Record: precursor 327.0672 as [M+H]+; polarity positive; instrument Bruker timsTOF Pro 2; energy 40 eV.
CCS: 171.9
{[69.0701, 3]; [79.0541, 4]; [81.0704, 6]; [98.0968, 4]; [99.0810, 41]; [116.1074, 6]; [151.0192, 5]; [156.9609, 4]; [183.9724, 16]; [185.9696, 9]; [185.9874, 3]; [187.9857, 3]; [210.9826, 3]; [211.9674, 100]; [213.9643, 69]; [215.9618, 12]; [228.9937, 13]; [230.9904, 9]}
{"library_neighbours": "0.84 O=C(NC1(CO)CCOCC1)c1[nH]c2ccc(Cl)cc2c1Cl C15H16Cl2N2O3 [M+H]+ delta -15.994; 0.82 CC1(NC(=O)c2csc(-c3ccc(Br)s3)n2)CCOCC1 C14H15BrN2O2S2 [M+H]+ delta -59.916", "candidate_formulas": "C15H16Cl2N2O2 (+3.2 ppm), C9H17ClF2O8 (+5.9 ppm), C7H12F5N4O3P (+9.8 ppm); 97 CHNOPSFCl formulas within 10 ppm", "formula": "C15H16Cl2N2O2", "fragments": "228.9937 C9H7Cl2N2O+; 211.9674 C9H4Cl2NO+; 183.9724 C8H4Cl2N+; 99.0810 C6H11O+; 81.0704 C6H9+", "groups": "amide, benzene ring, indole, aryl chloride", "smiles": "CC1(NC(=O)c2[nH]c3ccc(Cl)cc3c2Cl)CCCOC1", "name": "3,5-dichloro-N-(3-methyloxan-3-yl)-1H-indole-2-carboxamide"}
